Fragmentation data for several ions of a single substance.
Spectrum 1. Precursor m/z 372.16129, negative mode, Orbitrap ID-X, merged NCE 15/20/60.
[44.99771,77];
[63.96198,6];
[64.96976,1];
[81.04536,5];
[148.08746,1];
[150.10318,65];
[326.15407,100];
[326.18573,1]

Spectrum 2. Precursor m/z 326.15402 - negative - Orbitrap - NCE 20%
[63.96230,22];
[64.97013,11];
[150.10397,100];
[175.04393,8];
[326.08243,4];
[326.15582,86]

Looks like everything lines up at 327.1631 from 372.16129 as [M+HCOO]-, 327.1613 from 326.15402 as [M-H]- neutral.
formula	C15H25N3O3S
fragments	from the [M-H]- precursor, 175.04393 C7H11O3S-; 150.10397 C8H12N3-; 64.97013 HO2S-; 63.96230 O2S-
smiles	O=S(=O)(CCC1CCCOC1)N1CCCC(c2ccn[nH]2)C1
